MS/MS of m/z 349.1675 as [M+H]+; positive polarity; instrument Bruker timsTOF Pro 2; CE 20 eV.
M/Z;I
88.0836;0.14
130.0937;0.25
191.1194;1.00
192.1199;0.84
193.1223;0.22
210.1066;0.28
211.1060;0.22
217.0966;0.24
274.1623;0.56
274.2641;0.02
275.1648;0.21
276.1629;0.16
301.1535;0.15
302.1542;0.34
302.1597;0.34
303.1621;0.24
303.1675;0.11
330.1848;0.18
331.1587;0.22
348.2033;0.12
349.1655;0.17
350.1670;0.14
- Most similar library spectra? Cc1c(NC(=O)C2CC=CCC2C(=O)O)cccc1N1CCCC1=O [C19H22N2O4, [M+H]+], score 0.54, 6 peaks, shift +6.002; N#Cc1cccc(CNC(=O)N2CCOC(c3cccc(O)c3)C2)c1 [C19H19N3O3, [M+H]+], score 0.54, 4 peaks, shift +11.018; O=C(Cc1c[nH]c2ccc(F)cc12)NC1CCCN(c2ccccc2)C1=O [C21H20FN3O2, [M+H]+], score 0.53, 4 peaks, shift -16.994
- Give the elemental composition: C20H20N4O2
- Assign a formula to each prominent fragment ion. 302.1542 C19H18N4+; 217.0966 C12H13N2O2+; 191.1194 C11H15N2O+
- Compute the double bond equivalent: 13
- What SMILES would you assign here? O=C1CCCCC(C(=O)Nc2ccccc2-c2nc3ccccc3[nH]2)N1
